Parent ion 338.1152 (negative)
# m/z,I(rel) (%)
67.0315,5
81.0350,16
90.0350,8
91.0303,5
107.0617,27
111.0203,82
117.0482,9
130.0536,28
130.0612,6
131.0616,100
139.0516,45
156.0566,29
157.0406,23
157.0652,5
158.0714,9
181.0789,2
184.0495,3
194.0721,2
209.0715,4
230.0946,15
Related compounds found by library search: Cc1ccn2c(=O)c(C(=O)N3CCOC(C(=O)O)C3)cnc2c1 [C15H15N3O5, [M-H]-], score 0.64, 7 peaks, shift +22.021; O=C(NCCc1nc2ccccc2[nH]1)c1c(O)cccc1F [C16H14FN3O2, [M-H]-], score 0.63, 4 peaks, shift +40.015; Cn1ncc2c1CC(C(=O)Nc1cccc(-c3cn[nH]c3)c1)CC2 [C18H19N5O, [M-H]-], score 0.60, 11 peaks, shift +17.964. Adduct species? [M-H]-. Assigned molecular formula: C18H17N3O4. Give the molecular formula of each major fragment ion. 156.0566 C9H6N3-, 139.0516 C6H7N2O2-, 111.0203 C4H3N2O2-. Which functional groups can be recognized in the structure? ester, amide, benzene ring, furan, pyrazole. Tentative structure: CCOC(=O)c1ccn(-c2cccc(NC(=O)c3ccoc3C)c2)n1. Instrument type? Bruker timsTOF Pro 2. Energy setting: 60 eV. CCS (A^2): 190.8.
